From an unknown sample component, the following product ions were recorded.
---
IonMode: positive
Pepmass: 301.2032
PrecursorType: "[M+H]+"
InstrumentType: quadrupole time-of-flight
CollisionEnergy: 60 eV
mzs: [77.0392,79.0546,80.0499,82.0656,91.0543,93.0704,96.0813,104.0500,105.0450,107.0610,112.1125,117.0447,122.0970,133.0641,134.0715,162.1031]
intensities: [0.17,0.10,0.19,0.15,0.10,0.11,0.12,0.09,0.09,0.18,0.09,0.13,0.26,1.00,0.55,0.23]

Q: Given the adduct [M+H]+, what is the neutral mass? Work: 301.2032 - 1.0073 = 300.1959 Da.
Candidates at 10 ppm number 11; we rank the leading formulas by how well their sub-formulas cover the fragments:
C17H24N4O +3.0 ppm, 100%
C10H21FN10 +8.2 ppm, 96%
C14H25FN4O2 -0.8 ppm, 41%
C15H29N2O2P -2.5 ppm, 41%
C14H28N4OS -8.2 ppm, 41%
C17H24N4O explains the most fragment signal, so it is taken as the formula (+3.0 ppm, 8 rings plus double bonds).
Interpretation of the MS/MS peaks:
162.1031 C9H12N3+, loss of C8H13NO
134.0715 C7H8N3+, loss of C10H17NO
122.0970 C8H12N+, loss of C9H13N3O
107.0610 C6H7N2+, loss of C11H18N2O
82.0656 C5H8N+, loss of C12H17N3O
80.0499 C5H6N+, loss of C12H19N3O
77.0392 C6H5+, loss of C11H20N4O; phenyl
All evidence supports C17H24N4O with the connectivity CCn1ncc2ccc(NC(=O)CCC3CCNCC3)cc21.
